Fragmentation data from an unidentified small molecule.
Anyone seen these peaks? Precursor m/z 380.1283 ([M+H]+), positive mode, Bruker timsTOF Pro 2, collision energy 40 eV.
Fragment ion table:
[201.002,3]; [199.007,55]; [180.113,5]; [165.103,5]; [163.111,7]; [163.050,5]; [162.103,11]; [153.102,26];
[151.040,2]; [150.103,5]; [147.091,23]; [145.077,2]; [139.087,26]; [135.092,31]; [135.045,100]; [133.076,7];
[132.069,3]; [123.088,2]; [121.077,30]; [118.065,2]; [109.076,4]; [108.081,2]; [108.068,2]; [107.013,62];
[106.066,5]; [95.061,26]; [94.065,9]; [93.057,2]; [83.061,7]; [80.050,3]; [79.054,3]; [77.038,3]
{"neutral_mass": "379.1202", "precursor_ion": "C17H22N3O5S+", "fragments": "199.007 C8H7O4S+; 135.045 C8H7O2+; 107.013 C6H3O2+", "formula": "C17H21N3O5S", "rdbe": "9", "groups": "alcohol; sulfonamide; benzene ring; pyrrolidine; pyrazole", "smiles": "Cn1cc(C2CN(S(=O)(=O)c3cccc4c3OCCO4)CC2CO)cn1"}
